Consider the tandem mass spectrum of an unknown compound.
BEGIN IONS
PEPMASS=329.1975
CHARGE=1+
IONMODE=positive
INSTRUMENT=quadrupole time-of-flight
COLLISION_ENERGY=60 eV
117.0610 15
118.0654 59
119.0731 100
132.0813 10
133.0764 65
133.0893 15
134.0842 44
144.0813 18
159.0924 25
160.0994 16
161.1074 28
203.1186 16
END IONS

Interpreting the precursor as [M+H]+ gives M = 329.1975 - 1.0073, i.e. 328.1902 Da.
A 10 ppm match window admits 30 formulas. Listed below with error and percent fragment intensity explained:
C18H24N4O2 +0.9 ppm, 96%
C11H24N10S -1.2 ppm, 96%
C11H21FN10O +5.6 ppm, 96%
C16H23F3N4 +8.4 ppm, 93%
C14H20N10 +9.1 ppm, 93%
In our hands C18H24N4O2 and C11H24N10S covered the product ions equally; we went with C18H24N4O2 (+0.9 ppm, RDBE 9).
MS2 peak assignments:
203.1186 C12H15N2O+, loss of C6H10N2O
161.1074 C10H13N2+, loss of C8H12N2O2
160.0994 C10H12N2+, loss of C8H13N2O2
159.0924 C10H11N2+, loss of C8H14N2O2
144.0813 C10H10N+, loss of C8H15N3O2
134.0842 C8H10N2+, loss of C10H15N2O2
133.0764 C8H9N2+, loss of C10H16N2O2
119.0731 C8H9N+, loss of C10H16N3O2
118.0654 C8H8N+, loss of C10H17N3O2
Assigned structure CC(=O)N1CCc2cc(NC(C)c3nc(C(C)(C)C)no3)ccc21; molecular formula C18H24N4O2.
